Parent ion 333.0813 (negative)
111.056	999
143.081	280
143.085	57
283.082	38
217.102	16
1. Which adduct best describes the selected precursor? [M-H]-
2. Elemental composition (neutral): C14H17ClF2N2O3
3. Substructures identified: amide, methoxy, secondary amine, benzene ring, pyrrolidine, aryl chloride
4. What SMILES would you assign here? COC1CNC(C(=O)NCc2cc(Cl)ccc2OC(F)F)C1
5. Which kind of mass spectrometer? Bruker timsTOF Pro 2
6. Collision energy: 40 eV
7. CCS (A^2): 169.5
